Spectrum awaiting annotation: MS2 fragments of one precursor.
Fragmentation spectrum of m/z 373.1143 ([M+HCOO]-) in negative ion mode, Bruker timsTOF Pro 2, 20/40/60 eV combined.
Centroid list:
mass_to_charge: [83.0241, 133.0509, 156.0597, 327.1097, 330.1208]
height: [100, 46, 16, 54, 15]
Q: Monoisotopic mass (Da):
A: 328.1147
Q: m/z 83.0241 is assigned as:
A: C3H3N2O-
Q: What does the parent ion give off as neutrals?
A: CH2O2 (formic acid from the adduct) to 327.1097
Q: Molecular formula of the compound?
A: C14H15F3N4O2
Q: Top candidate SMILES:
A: n1c(CNC(=O)NC(Cc2ccccc2)C(F)(F)F)noc1C
